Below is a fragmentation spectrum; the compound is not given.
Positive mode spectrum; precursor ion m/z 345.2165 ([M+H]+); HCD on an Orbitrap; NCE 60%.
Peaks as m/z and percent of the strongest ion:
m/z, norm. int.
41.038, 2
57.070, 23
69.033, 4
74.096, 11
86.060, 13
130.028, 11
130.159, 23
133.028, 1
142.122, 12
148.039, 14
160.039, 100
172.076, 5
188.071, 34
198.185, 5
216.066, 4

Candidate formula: C20H28N2O3
Best-matching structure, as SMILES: CC(C)CN(CC(C)C)C(=O)CCCN1C(=O)c2ccccc2C1=O
